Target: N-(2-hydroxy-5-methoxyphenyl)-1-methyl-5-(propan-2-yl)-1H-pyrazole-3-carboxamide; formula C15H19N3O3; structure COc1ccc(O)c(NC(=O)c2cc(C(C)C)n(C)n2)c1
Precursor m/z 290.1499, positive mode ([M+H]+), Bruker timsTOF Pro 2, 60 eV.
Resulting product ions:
|Product m/z|Rel. Int. [%]|label|
|---|---|---|
|80.038|2|C4H4N2+|
|80.051|5|C5H6N+|
|81.046|11|C4H5N2+|
|81.058|3|C5H7N+|
|82.066|4|C5H8N+|
|93.046|11|C5H5N2+|
|107.062|11|C6H7N2+|
|108.069|65|C6H8N2+|
|135.057|2|C7H7N2O+|
|136.064|50|C7H8N2O+|
|151.087|100|C8H11N2O+|
